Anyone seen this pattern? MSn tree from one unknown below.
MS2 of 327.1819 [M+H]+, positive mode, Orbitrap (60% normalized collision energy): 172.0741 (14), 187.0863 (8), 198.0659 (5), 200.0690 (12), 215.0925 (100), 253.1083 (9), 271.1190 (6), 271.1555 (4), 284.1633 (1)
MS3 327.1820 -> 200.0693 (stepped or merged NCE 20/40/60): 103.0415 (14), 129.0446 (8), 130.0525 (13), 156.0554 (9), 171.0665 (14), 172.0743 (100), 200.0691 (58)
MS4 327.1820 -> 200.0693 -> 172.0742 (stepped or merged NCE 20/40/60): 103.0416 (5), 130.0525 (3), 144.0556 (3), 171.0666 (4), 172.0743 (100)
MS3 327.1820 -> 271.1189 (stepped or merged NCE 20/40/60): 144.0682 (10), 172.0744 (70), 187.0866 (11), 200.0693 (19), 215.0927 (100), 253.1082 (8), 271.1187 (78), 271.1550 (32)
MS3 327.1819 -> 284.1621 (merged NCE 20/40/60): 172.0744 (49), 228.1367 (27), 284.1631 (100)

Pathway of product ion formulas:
C18H23N4O2+ -(C4H8)-> C14H15N4O2+
C18H23N4O2+ -(C2H3O)-> C16H20N4O+
formula: C18H22N4O2
smiles: CCC(=O)Nc1nn(CC(C)C)c2nc3ccc(OC)cc3cc12
